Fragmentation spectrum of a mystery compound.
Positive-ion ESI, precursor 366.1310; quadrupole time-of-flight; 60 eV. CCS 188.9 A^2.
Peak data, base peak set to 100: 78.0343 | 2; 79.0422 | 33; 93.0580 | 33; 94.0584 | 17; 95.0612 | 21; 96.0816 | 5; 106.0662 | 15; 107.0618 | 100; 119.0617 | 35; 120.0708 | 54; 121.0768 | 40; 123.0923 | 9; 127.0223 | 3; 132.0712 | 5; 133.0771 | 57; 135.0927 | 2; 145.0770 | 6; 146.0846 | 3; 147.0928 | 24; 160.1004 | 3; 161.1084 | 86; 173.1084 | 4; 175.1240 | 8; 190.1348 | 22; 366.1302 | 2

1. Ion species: [M+H]+
2. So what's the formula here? C17H23N3O2S2
3. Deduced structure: Cc1cc(S(=O)(=O)NCC2CCN(c3ccncc3)CC2)sc1C
